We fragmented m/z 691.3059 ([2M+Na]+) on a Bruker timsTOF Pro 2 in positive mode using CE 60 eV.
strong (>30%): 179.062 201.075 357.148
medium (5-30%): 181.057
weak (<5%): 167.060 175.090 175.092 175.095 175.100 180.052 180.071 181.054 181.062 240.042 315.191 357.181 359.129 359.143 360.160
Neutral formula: C15H22N6OS
Label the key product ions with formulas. 357.148 C15H22N6NaOS+; 201.075 C8H10N4NaO+; 179.062 C7H12N2NaS+
What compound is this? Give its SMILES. CCC(NC(=O)NC1CCCn2nc(C)nc21)c1ncc(C)s1
Compound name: 1-[1-(5-methyl-1,3-thiazol-2-yl)propyl]-3-{2-methyl-5H,6H,7H,8H-[1,2,4]triazolo[1,5-a]pyridin-8-yl}urea
